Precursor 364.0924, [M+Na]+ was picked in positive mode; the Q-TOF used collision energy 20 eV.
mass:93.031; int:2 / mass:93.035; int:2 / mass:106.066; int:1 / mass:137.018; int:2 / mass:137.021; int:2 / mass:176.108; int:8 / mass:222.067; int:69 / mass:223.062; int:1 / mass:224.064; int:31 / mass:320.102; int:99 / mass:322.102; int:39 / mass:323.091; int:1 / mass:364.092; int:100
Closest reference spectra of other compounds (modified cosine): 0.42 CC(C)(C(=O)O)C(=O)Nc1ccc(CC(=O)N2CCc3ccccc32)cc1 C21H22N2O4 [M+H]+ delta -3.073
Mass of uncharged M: 341.1030
Possible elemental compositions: C16H20ClNO5 (+0.5 ppm), C20H14F3NO (+1.3 ppm), C11H21Cl2N5O3 (+3.0 ppm); 77 CHNOPSFCl formulas within 10 ppm
Q: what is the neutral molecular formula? C16H20ClNO5
Structure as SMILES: CC(C)COc1ccc(NC(=O)C2(C(=O)O)CCCO2)cc1Cl
What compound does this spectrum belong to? 2-{[3-chloro-4-(2-methylpropoxy)phenyl]carbamoyl}oxolane-2-carboxylic acid
